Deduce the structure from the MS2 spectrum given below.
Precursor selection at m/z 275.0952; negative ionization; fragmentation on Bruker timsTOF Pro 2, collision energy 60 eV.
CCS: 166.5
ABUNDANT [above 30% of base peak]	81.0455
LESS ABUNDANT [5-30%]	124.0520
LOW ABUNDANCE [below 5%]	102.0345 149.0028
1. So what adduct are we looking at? [M-H]-
2. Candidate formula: C13H13FN4O2
3. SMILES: Cc1cc(NC(=O)CCc2cncc(F)c2)nc(=O)[nH]1
4. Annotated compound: 3-(5-fluoropyridin-3-yl)-N-(6-methyl-2-oxo-1,2-dihydropyrimidin-4-yl)propanamide
